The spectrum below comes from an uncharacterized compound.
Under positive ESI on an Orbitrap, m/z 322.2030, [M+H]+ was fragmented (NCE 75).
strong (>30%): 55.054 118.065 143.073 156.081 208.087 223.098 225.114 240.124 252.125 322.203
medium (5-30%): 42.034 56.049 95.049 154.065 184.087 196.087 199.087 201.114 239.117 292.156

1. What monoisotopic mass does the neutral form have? 321.1953
2. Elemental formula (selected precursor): C19H24N5+
3. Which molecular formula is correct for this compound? C19H23N5
4. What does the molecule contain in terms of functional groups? aniline nitrogen; benzene ring; piperidine; pyrazole
5. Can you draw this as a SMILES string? Cc1nnc(N2CCC(C)CC2)c2nn(-c3ccccc3)c(C)c12
